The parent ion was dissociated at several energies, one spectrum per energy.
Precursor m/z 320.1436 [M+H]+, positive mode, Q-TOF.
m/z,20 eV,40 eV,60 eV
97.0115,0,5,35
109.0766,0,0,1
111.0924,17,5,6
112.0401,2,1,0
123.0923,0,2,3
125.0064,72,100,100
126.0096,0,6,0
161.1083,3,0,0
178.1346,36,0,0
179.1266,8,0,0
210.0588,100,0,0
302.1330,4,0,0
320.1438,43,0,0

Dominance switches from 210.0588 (C10H12NO2S+) to 125.0064 (C6H5OS+) across the collision energy range.
{"formula": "C16H21N3O2S", "smiles": "Cc1cscc1C(=O)NC1CCOC1c1c(C)nn(C)c1C"}
